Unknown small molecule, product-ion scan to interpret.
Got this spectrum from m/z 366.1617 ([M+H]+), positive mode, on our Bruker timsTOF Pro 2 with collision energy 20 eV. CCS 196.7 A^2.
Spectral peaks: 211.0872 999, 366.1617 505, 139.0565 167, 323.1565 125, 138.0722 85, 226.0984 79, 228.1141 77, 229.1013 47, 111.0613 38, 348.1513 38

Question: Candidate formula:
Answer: C21H20FN3O2
Question: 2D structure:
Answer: O=C(NCc1ccc(CO)c(F)c1)c1nn(-c2ccccc2)c2c1CCC2
